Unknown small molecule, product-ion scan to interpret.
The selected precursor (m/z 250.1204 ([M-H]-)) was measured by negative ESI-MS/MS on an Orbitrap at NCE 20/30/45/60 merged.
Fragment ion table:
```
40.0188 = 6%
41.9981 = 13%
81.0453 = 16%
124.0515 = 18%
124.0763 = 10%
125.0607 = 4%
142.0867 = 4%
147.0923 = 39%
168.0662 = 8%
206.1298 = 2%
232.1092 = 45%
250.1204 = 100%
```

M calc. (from [M-H]-): 250.1204 + 1.0073 = 251.1277 Da
Candidates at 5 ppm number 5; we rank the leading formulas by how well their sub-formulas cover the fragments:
C12H17N3O3 +2.7 ppm, 100%
C9H18FN3O4 -1.8 ppm, 60%
C10H22NO4P -3.9 ppm, 50%
C10H19F2N3S +3.6 ppm, 18%
C11H22ClNO3 -4.6 ppm, 14%
Highest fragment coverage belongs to C12H17N3O3, which deviates by +2.7 ppm and has RDBE 6.
Interpreting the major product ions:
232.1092 C12H14N3O2-, loss of water (H2O)
168.0662 C8H10NO3-, loss of C4H6N2
124.0763 C7H10NO-, loss of C5H6N2O2
124.0515 C5H6N3O-, loss of C7H10O2
81.0453 C4H5N2-, loss of C8H11NO3
41.9981 CNO-, loss of C11H16N2O2; cyanate
40.0188 C2H2N-, loss of C10H14N2O3
Fragment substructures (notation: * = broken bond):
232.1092 *C(=O)C1CCC(NC(=O)c2cc(C)[nH]n2)CC1
168.0662 *C(=O)NC1CCC(C(=O)O)CC1
124.0515 *NC(=O)c1cc(C)[nH]n1
81.0453 *c1cc(C)[nH]n1
The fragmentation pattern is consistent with Cc1cc(C(=O)NC2CCC(C(=O)O)CC2)n[nH]1, formula C12H17N3O3.
